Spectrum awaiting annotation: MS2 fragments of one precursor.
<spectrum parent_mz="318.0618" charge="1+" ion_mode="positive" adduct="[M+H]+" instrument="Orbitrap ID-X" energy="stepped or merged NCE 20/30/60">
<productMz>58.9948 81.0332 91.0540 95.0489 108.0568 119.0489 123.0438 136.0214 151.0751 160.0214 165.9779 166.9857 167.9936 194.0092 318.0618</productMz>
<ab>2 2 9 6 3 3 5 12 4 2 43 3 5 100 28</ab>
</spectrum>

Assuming [M+H]+, what neutral mass results? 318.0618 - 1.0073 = 317.0545 Da.
Tolerance 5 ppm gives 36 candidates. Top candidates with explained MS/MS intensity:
C16H15NO2S2 +0.3 ppm, 100%
C12H12FNO8 -0.5 ppm, 92%
C13H16FNO3S2 -3.3 ppm, 100%
Tie-break: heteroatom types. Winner C16H15NO2S2 (+0.3 ppm, RDBE 10); runner-up C13H16FNO3S2 needs more element kinds.
Reading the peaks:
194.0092 C9H8NS2+, loss of C7H8O2
165.9779 C7H4NS2+, loss of C9H12O2
136.0214 C7H6NS+, loss of C9H10O2S
95.0489 C6H7O+, loss of C10H9NOS2
91.0540 C7H7+, loss of C9H9NO2S2
Everything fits COc1ccc(OCCSc2nc3ccccc3s2)cc1, a C16H15NO2S2 molecule.
